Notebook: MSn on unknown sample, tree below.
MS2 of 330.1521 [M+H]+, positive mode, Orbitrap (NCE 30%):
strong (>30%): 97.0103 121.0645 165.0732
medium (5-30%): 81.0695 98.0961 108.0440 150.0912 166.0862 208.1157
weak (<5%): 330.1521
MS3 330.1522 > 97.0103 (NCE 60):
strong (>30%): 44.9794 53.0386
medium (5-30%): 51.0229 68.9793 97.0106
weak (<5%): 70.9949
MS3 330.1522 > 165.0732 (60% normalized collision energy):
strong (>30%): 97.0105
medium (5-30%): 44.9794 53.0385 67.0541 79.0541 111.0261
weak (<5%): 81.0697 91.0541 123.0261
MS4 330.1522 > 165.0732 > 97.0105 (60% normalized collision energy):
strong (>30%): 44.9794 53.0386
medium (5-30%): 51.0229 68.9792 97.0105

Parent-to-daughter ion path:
C19H24NO2S+ -(C14H19NO2)-> C5H5S+
C19H24NO2S+ -(C9H11NO2)-> C10H13S+ -(C5H8)-> C5H5S+
Formula: C19H23NO2S. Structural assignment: CC(Oc1ccccc1)C(=O)NCC1(c2ccsc2)CCCC1.
